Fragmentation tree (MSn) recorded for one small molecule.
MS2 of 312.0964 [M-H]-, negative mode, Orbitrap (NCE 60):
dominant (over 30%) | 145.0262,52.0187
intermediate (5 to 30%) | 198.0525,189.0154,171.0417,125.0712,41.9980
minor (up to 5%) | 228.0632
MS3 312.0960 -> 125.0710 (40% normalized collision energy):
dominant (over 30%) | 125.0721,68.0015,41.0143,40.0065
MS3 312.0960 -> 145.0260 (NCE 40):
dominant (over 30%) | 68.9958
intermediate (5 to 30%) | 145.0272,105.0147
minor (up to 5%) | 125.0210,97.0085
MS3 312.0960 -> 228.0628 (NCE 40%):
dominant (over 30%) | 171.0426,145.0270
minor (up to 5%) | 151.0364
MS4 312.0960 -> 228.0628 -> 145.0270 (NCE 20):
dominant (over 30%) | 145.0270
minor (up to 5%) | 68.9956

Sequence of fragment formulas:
C14H13F3N3O2- -(C7H9N3O2)-> C7H4F3-
What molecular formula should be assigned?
C14H14F3N3O2
Annotation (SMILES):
Cn1c(NCc2cccc(C(F)(F)F)c2)cc(=O)n(C)c1=O
